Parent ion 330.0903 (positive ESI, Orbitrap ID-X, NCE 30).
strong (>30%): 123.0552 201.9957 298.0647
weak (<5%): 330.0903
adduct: [M+H]+
candidate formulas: C19H11F4N (+0.8 ppm), C16H15N3O3S (-1.2 ppm), C11H16ClN7OS (+1.4 ppm), C9H17F5NO4P (+4.5 ppm), C7H15F4N3O7 (-4.8 ppm); 38 CHNOPSFCl formulas within 5 ppm
formula: C16H15N3O3S
precursor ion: C16H16N3O3S+
fragments: 298.0647 C15H12N3O2S+; 201.9957 C10H4NO2S+; 123.0552 C6H7N2O+
smiles: COC(=O)c1sc2ccccc2c1NC(=O)c1c(C)cnn1C
